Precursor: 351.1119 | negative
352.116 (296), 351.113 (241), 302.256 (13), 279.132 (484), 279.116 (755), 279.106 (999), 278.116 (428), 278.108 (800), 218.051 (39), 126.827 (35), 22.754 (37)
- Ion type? [M+HCOO]-
- Elemental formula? C16H19ClN2O2
- Ion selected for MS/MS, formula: C17H20ClN2O4-
- Which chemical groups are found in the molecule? amide; benzene ring; aryl chloride
- Annotation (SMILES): NC(=O)C1CCCC(C(=O)N2CCc3cc(Cl)ccc32)C1
- MS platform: Bruker timsTOF Pro 2
- CE: 20 eV
- CCS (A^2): 194.1
